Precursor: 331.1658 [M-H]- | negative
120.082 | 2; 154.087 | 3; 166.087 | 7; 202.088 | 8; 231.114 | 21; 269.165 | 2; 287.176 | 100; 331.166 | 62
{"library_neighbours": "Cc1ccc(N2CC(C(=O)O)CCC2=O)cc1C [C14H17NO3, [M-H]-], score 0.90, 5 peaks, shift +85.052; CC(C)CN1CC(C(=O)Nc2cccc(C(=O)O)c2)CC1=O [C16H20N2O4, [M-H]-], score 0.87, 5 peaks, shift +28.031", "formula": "C18H24N2O4", "smiles": "Cc1cc(C)c(C(=O)O)cc1NC(=O)C1CC(=O)N(CC(C)C)C1", "instrument": "Bruker timsTOF Pro 2", "collision_energy": "20 eV", "ccs": "195.5"}
